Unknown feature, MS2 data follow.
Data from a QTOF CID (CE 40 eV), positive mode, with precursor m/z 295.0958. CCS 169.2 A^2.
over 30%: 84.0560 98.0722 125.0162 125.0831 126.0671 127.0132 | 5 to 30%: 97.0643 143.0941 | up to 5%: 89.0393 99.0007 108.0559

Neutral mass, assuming [M+H]+: 295.0958 - 1.0073 = 294.0885 Da.
Mass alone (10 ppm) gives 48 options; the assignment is C13H15ClN4O2, error +0.6 ppm, RDBE 8.
Top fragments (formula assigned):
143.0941 C5H11N4O+, loss of C8H5ClO
126.0671 C5H8N3O+, loss of C8H8ClNO
125.0831 C5H9N4+, loss of C8H7ClO2
125.0162 C7H6Cl+, loss of C6H10N4O2; chlorobenzyl
108.0559 C5H6N3+, loss of C8H10ClNO2
98.0722 C4H8N3+, loss of C9H8ClNO2
89.0393 C7H5+, loss of C6H11ClN4O2
84.0560 C3H6N3+, loss of C10H10ClNO2
Substructure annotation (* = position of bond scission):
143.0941 *NC(CO)c1n[nH]c(C)n1
126.0671 *C(CO)c1n[nH]c(C)n1
125.0831 *CC(N*)c1n[nH]c(C)n1
125.0162 *Cc1ccc(Cl)cc1
The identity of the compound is Cc1nc(C(CO)NC(=O)Cc2ccc(Cl)cc2)n[nH]1, formula C13H15ClN4O2.
